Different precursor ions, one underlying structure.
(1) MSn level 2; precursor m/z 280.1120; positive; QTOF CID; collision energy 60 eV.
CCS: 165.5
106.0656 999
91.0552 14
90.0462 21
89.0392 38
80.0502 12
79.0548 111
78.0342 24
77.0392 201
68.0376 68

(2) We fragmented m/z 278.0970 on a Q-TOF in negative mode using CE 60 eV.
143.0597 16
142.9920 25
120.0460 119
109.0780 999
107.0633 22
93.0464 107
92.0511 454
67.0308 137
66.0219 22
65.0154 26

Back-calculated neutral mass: 279.1047 from 280.1120 as [M+H]+; 279.1043 from 278.0970 as [M-H]-.
Question: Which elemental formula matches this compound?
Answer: C13H17N3O2S
Question: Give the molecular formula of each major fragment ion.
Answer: from the [M+H]+ precursor, 106.0656 C7H8N+; 89.0392 C7H5+; 79.0548 C6H7+; 77.0392 C6H5+; 68.0376 C3H4N2+
Question: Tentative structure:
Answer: Cc1ccccc1NS(=O)(=O)c1cnn(C(C)C)c1
Question: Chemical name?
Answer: N-(2-methylphenyl)-1-(propan-2-yl)-1H-pyrazole-4-sulfonamide
